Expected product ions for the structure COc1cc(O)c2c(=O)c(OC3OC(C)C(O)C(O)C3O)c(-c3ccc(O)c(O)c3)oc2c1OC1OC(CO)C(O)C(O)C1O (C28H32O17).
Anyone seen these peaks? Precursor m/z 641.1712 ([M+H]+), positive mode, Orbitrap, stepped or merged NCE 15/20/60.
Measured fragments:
weak (<5%): 147.0651 [C6H11O4+], 301.0346 [C15H9O7+]
medium (5-30%): 71.0489 [C4H7O+], 85.0281 [C4H5O2+], 129.0544 [C6H9O3+], 495.1136 [C22H23O13+]
strong (>30%): 318.0376, 333.0608 [C16H13O8+]
